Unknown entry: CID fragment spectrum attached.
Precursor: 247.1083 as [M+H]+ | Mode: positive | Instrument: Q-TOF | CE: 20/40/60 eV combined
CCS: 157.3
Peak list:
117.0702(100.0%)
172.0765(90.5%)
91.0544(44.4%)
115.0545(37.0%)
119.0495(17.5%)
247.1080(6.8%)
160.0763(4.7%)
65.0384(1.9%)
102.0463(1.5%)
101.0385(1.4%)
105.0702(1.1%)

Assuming [M+H]+, what neutral mass results? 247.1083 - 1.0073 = 246.1010 Da.
10 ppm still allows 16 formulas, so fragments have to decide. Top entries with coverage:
C13H14N2O3 +2.4 ppm, 100%
C7H15N6O2P +6.6 ppm, 99%
C11H11FN6 -7.7 ppm, 62%
C13H14F4 -8.7 ppm, 50%
Tied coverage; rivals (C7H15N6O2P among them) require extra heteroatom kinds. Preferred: C13H14N2O3, +2.4 ppm, RDBE 8.
Peak-by-peak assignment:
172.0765 C11H10NO+, loss of C2H5NO2
160.0763 C10H10NO+, loss of C3H5NO2
91.0544 C7H7+, loss of C6H8N2O3
Pieces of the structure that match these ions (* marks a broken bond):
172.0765 *Cc1ncc(-c2ccc(C)cc2)o1
160.0763 *c1ncc(-c2ccc(C)cc2)o1
91.0544 *c1ccc(C)cc1
It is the C13H14N2O3 compound drawn as O=C(CO)NCc1ncc(-c2ccc(C)cc2)o1.
